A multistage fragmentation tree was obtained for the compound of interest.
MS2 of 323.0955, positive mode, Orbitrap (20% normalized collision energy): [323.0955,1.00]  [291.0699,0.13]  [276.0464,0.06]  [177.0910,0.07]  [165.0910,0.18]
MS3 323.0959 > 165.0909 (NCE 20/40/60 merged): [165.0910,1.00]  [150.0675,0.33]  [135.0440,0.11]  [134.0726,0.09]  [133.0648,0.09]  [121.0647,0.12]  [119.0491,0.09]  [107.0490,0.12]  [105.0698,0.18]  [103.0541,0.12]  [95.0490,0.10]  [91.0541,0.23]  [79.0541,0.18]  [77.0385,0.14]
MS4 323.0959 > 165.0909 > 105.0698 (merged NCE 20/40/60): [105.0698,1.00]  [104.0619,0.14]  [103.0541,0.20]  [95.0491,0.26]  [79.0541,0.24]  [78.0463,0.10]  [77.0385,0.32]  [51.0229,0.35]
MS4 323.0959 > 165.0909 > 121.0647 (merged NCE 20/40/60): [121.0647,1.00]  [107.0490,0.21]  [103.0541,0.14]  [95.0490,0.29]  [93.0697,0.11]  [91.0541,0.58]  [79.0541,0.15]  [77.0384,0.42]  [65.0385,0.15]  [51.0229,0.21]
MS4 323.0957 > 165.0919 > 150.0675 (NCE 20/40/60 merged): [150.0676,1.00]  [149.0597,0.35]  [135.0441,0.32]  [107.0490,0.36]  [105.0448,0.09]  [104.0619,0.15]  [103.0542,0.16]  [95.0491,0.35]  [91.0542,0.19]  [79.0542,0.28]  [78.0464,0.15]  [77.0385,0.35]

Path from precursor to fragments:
C16H17ClFN2O2+ -(C6H4ClFN2)-> C10H13O2+ -(C2H4O2)-> C8H9+
C16H17ClFN2O2+ -(C6H4ClFN2)-> C10H13O2+ -(C2H4O)-> C8H9O+
C16H17ClFN2O2+ -(C6H4ClFN2)-> C10H13O2+ -(CH3)-> C9H10O2+
{"adduct": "[M+H]+", "formula": "C16H16ClFN2O2", "smiles": "COc1cc2c(cc1OC)CN(c1ncc(Cl)cc1F)CC2"}
